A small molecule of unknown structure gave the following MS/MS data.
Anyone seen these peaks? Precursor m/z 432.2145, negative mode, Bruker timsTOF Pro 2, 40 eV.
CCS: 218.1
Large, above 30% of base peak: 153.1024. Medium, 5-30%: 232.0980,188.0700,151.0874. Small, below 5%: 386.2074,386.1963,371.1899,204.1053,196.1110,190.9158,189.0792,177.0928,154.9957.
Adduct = [M+HCOO]-
Formula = C21H29N3O4
Smiles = C=CCc1cc(CNC(=O)N2CCCC3C(=O)N(C)CC32)cc(OC)c1OC
